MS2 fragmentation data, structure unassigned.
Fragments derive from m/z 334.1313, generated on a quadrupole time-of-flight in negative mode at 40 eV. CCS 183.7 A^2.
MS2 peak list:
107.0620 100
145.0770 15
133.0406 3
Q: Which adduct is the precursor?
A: [M-H]-
Q: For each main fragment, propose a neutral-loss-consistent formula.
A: 145.0770 C9H9N2-, 107.0620 C6H7N2-
Q: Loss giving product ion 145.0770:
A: C9H7N3O2
Q: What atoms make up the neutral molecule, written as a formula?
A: C18H17N5O2
Q: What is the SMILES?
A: Cc1ccncc1NC(=O)C(=O)NCc1cccc(-n2cccn2)c1
